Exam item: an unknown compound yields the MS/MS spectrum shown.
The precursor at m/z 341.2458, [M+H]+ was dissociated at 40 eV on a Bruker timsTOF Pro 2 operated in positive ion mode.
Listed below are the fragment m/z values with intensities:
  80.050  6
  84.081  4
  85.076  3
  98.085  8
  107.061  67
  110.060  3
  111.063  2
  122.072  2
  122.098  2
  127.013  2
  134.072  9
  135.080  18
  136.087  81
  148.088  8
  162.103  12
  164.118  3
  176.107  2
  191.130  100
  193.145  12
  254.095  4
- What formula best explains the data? C19H28N6
- SMILES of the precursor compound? CC(C)C(NCc1cnc(N2CCN(C)CC2)nc1)c1ccncc1
